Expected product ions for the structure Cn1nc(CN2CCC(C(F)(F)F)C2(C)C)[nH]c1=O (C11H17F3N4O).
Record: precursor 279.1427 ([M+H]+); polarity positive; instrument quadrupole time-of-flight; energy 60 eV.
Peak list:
112.051:100[C4H6N3O+] 109.046:25 111.061:22 91.055:17 128.088:15[C7H11FN+] 69.046:10 140.088:9 100.053:7[C3H6N3O+] 160.094:7[C8H12F2N+] 93.071:5 77.039:4 95.030:4 83.030:3[C5H4F+] 180.101:3[C8H13F3N+] 103.036:3[C5H5F2+] 77.021:3[C3H3F2+] 120.081:3 131.067:2[C7H9F2+] 108.081:2[C7H10N+] 85.046:2[C5H6F+]
Ion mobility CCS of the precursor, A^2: 156.1
